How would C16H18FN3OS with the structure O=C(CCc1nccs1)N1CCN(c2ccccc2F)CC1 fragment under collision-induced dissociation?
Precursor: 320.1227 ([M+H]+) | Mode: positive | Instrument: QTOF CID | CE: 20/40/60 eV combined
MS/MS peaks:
strong (>30%): 112.0219 [C5H6NS+] 140.0168 [C6H6NOS+]
medium (5-30%): 98.0062 [C4H4NS+] 142.0133 165.0513 185.0576 320.1229 [C16H19FN3OS+]
weak (<5%): 96.0558
